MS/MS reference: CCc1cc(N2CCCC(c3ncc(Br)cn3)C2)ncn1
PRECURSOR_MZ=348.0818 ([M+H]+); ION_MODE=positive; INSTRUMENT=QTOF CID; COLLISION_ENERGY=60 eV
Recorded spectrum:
dominant [>30%]:
136.088 [C7H10N3+] / 184.972 [C6H6BrN2+] / 195.964 [C7H5BrN2+] / 196.971 [C7H6BrN2+] / 208.972 [C8H6BrN2+] / 209.979 [C8H7BrN2+] / 225.003 [C9H10BrN2+]
intermediate [5-30%]:
107.061 [C6H7N2+] / 108.069 [C6H8N2+] / 109.076 [C6H9N2+] / 118.053 [C7H6N2+] / 148.087 [C8H10N3+] / 162.103 [C9H12N3+] / 210.986 [C8H8BrN2+] / 217.145 / 348.082 [C15H19BrN5+]
CCS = 174.8
